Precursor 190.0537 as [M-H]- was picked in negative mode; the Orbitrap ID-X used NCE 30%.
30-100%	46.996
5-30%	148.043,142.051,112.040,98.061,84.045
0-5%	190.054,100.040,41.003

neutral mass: 191.0616
formula: C7H13NO3S
fragments: 148.043 C5H10NO2S-, 84.045 C4H6NO-, 46.996 CH3S-
smiles: CSCCC(NC(C)=O)C(=O)O
name: N-Acetyl-L-methionine
